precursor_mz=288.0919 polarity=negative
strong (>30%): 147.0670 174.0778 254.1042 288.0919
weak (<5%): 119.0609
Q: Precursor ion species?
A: [M-H]-
Q: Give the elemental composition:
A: C13H15N5OS
Q: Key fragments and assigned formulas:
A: 254.1042 C13H12N5O-; 174.0778 C8H8N5-; 147.0670 C7H7N4-; 119.0609 C7H7N2-
Q: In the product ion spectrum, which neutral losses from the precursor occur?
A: H2S (hydrogen sulfide) to 254.1042
Q: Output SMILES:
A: Cc1nc(-c2ccnc(NC(=O)CC3CSC3)c2)n[nH]1
Q: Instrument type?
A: Orbitrap ID-X
Q: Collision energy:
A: stepped or merged NCE 20/30/60
